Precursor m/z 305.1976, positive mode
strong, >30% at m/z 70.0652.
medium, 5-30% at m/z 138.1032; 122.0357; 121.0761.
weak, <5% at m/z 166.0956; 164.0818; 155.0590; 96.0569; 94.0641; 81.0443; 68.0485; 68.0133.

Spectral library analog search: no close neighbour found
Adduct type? [M+H]+
Formula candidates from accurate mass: C9H24N10S (-0.9 ppm), C16H24N4O2 (+1.3 ppm), C13H25FN4O3 (-2.5 ppm), C9H21FN10O (+6.4 ppm), C13H28N4O2S (-9.8 ppm); 12 CHNOPSFCl formulas within 10 ppm
Deduce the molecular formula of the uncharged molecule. C16H24N4O2
Major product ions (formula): 164.0818 C8H10N3O+; 138.1032 C7H12N3+; 122.0357 C5H4N3O+; 121.0761 C7H9N2+; 70.0652 C4H8N+
Tentative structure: CC(C)C(=O)N1CCCC1C(=O)Nc1cnn2c1CCCC2
Which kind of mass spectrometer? Bruker timsTOF Pro 2
CE: 60 eV
CCS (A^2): 177.0
